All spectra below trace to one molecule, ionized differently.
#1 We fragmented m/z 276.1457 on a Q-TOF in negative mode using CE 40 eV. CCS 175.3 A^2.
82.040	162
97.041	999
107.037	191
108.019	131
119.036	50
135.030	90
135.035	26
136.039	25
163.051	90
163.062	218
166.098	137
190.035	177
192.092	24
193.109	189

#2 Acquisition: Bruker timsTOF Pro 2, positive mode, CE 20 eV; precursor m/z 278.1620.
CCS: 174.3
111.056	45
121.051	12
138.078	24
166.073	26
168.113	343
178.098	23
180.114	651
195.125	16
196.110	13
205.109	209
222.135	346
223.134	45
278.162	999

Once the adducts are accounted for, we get 277.1530 from 276.1457 as [M-H]-, 277.1547 from 278.1620 as [M+H]+.
Formula: C13H19N5O2
Fragments: from the [M-H]- precursor, 190.035 C7H4N5O2-, 166.098 C8H12N3O-, 163.062 C7H7N4O-, 97.041 C4H5N2O-, 82.040 C3H4N3-
Smiles: C(c1noc(CC)n1)n1cc(NC(=O)C(C)(C)C)cn1
